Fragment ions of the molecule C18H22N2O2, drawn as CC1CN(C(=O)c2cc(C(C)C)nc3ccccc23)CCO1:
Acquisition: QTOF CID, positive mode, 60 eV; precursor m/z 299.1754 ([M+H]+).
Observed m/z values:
[129.065,42],
[143.074,3],
[144.081,3],
[154.066,6] <C11H8N+>,
[155.073,14] <C11H9N+>,
[156.081,100] <C11H10N+>,
[170.097,15] <C12H12N+>,
[171.105,28] <C12H13N+>,
[184.077,12] <C12H10NO+>,
[185.121,4],
[195.092,3] <C13H11N2+>,
[197.108,5] <C13H13N2+>,
[198.129,3],
[239.118,4] <C15H15N2O+>,
[283.145,25] <C17H19N2O2+>
